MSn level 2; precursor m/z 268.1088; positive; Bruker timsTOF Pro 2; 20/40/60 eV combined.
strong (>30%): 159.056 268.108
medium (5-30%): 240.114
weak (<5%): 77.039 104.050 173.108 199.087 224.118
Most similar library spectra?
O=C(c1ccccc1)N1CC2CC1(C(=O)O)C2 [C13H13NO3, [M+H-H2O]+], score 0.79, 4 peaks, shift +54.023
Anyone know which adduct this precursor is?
[M+H-NH3]+
neutral_monoisotopic_mass:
284.1273
Which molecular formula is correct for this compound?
C15H16N4O2
Parent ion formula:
C15H14N3O2+
Diagnostic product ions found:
77.039 = phenyl
DBE:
10
Putative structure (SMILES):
C1C2CN(C(=O)c3nn(C)c4ccccc34)C1(C(N)=O)C2
